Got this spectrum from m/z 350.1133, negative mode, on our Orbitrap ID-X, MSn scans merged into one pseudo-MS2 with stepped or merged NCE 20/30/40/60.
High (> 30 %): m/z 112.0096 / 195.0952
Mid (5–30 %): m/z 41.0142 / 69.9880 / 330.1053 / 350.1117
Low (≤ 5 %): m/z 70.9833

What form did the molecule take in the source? [M-H]-. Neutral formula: C17H19F2N3OS. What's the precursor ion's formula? C17H18F2N3OS-. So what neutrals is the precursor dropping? FH (hydrogen fluoride) to 330.1053. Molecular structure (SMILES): Cc1nc(NC2CCCCC2)sc1C(=O)Nc1ccc(F)cc1F. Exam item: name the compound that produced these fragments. 2-(cyclohexylamino)-N-(2,4-difluorophenyl)-4-methyl-1,3-thiazole-5-carboxamide.
